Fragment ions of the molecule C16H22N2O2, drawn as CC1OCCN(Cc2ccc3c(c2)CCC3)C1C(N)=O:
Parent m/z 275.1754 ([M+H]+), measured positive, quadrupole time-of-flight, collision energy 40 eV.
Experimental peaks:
91.055	17%
115.055	5%
116.063	10%
129.071	6%
131.086	100%
